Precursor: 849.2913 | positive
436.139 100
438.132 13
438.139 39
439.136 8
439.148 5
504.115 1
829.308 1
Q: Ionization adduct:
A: [2M+Na]+
Q: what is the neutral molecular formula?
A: C22H24ClN3O3
Q: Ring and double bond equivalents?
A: 12
Q: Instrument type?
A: Bruker timsTOF Pro 2
Q: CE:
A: 20 eV
Q: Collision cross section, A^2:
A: 267.4
